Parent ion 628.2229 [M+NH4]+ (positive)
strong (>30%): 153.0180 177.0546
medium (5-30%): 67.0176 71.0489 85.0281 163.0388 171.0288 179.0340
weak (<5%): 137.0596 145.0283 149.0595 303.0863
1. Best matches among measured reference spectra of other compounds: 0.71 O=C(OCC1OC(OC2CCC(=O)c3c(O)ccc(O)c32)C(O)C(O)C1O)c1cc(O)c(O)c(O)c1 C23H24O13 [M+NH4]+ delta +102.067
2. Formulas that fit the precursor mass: C24H32FN8O6PS (+0.6 ppm), C28H34O15 (-1.1 ppm), C28H37Cl2F4N2O2P (-2.5 ppm), C15H39Cl2F2N10O5PS (-2.9 ppm), C17H37ClF2N4O15 (-3.5 ppm); 454 CHNOPSFCl formulas within 5 ppm
3. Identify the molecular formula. C28H34O15
4. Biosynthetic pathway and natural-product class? Shikimates and Phenylpropanoids / Flavonoids
5. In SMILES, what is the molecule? COc1ccc(C2CC(=O)c3c(O)cc(OC4OC(COC5OC(C)C(O)C(O)C5O)C(O)C(O)C4O)cc3O2)cc1O
6. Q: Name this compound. hesperidin
7. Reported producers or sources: Citrus reticulata, Citrus deliciosa, Citrus unshiu, among others
8. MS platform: Orbitrap ID-X
9. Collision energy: 60% (normalized)
